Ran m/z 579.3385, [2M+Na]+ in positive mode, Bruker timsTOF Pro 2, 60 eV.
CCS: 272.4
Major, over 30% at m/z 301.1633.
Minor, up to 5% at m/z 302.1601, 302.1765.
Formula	C14H22N4O2
Fragments	301.1633 C14H22N4NaO2+
Rdbe	6
